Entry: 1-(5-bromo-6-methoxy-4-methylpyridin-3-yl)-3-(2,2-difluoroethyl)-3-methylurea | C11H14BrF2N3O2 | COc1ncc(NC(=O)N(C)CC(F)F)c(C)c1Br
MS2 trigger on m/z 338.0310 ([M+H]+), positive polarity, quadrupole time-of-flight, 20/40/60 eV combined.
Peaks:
#m/z	Int.	label
121.040	11
149.035	3
163.051	2	C8H7N2O2+
198.951	5	C6H4BrN2O+
199.959	10	C6H5BrN2O+
227.954	49
242.977	100	C8H8BrN2O2+
338.031	23	C11H15BrF2N3O2+
Collision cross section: 162.7
